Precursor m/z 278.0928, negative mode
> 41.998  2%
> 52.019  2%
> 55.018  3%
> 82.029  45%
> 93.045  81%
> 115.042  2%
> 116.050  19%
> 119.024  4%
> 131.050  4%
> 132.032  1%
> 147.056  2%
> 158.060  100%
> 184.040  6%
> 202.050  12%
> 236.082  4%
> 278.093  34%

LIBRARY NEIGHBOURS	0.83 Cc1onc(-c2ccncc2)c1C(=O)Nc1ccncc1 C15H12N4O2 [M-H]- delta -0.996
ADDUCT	[M-H]-
NEUTRAL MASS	279.1008
CANDIDATE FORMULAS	C8H17N5O4S (-0.2 ppm), C11H14ClN7 (+0.6 ppm), C16H13N3O2 (-2.5 ppm), C8H15ClFN7O (-3.5 ppm); 13 CHNOPSFCl formulas within 5 ppm
FORMULA	C16H13N3O2
FRAGMENTS	158.060 C10H8NO-; 93.045 C5H5N2-; 82.029 C4H4NO-
SMILES	c1(C(=O)Nc2ccncc2)c(-c2ccccc2)noc1C
INSTRUMENT	Orbitrap ID-X
COLLISION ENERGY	30% (normalized)
